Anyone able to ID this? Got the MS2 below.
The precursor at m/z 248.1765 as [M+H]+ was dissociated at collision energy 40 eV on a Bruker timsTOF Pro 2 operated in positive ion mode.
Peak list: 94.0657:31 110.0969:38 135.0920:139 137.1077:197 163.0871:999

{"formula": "C14H21N3O", "smiles": "Cc1cc(C)c(NC(=O)NC2CCCC2)c(C)n1"}
